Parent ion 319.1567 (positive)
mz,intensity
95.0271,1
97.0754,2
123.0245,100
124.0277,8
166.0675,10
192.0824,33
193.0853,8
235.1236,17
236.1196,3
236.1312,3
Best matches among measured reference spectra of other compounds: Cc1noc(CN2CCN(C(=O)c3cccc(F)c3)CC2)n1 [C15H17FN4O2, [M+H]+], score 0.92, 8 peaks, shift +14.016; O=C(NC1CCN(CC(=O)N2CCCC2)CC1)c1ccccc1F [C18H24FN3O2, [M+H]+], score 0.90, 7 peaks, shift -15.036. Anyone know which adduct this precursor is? [M+H]+. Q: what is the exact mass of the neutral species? 318.1492. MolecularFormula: C16H19FN4O2. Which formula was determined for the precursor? C16H20FN4O2+. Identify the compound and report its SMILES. Cc1noc(C(C)N2CCN(C(=O)c3ccccc3F)CC2)n1. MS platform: Bruker timsTOF Pro 2. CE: 40 eV. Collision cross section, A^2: 175.1.
